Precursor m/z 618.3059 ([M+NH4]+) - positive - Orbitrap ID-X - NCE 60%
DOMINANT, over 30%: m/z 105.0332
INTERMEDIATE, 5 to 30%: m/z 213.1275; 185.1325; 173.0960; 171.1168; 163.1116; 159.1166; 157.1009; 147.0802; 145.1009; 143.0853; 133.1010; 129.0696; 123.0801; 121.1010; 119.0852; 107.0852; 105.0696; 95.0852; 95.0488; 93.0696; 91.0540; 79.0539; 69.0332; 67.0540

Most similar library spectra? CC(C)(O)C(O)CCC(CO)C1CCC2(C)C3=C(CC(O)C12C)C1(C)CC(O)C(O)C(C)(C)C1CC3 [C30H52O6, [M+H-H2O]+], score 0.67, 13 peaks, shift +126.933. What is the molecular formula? C36H40O8. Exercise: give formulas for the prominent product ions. 121.1010 C9H13+, 119.0852 C9H11+, 105.0696 C8H9+, 105.0332 C7H5O+, 93.0696 C7H9+. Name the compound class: Diterpenoids. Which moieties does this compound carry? ester, ketone, benzene ring. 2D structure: CC(=O)OC12CC(C)C(OC(=O)c3ccccc3)C1C=C(C)C(OC(=O)c1ccccc1)CC(=O)C(C)(C)C=CC(C)C2=O.
